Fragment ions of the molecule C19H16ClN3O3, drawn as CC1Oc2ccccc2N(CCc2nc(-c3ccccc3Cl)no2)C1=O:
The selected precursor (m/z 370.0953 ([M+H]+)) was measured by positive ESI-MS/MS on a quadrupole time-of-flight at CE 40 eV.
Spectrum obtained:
| m/z | Abundance |
| --- | --- |
| 120.0450 | 23 |
| 131.0500 | 2 |
| 136.0764 | 4 |
| 138.0110 | 2 |
| 146.0607 | 5 |
| 148.0764 | 100 |
| 153.0220 | 9 |
| 164.0713 | 16 |
| 176.0710 | 8 |
| 207.0325 | 33 |
CCS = 181.8
